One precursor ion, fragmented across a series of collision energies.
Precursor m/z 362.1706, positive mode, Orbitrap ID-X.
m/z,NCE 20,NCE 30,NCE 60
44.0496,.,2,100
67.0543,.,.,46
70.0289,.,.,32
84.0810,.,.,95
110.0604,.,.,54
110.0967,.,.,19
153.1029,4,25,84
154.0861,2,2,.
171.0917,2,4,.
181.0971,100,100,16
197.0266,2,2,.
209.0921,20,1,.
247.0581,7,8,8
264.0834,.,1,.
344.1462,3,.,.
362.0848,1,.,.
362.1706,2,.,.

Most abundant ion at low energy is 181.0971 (C9H13N2O2+); at high energy it is 44.0496 (C2H6N+).
{"adduct": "[M+H]+", "fragments": "209.0921 C10H13N2O3+, 181.0971 C9H13N2O2+, 153.1029 C8H13N2O+, 110.0967 C7H12N+, 110.0604 C6H8NO+, 84.0810 C5H10N+, 70.0289 C3H4NO+, 67.0543 C5H7+", "formula": "C18H23N3O5", "smiles": "COc1ccc(NC(=O)C(C)N2C(=O)NC3(CCCC3)C2=O)cc1OC"}
